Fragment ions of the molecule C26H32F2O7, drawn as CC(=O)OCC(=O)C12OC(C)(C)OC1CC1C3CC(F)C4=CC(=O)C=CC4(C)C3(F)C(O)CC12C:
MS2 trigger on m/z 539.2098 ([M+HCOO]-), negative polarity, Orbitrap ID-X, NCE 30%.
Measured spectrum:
mz,intensity,formula
375.1399,100,
44.9977,66,CHO2-
355.1336,45,
473.1975,12,C26H30FO7-
